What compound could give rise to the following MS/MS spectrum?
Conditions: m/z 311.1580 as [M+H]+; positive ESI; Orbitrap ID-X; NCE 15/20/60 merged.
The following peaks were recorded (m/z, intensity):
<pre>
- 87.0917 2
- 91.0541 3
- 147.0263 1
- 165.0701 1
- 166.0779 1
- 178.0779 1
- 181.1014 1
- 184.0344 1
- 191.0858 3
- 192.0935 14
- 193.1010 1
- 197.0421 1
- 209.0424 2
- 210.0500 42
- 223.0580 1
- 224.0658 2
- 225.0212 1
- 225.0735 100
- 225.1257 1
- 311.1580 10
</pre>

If [M+H]+ is correct, the neutral compound is 311.1580 - 1.0073 = 310.1507 Da.
14 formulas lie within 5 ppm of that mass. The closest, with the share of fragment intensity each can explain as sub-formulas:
C13H21F3N2O3 +1.0 ppm, 85%
C19H22N2S +1.1 ppm, 99%
C11H18N8O3 +1.7 ppm, 87%
C9H20F2N8S +2.4 ppm, 71%
C16H20F2N2O2 +4.6 ppm, 3%
m/z 192.0935 unexplained by C11H18N8O3; explained by C19H22N2S as C15H12+.
Record: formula C19H22N2S; mass accuracy +1.1 ppm; RDBE 10; chosen by fragment support.
Key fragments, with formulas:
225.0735 C15H13S+, loss of C4H10N2
210.0500 C14H10S+, loss of C5H13N2
192.0935 C15H12+, loss of C4H11N2S
191.0858 C15H11+, loss of C4H12N2S
91.0541 C7H7+, loss of C12H16N2S; benzyl/tropylium
ID: Cc1cccc2c1Sc1ccccc1CC2N1CCNCC1  FORMULA: C19H22N2S
The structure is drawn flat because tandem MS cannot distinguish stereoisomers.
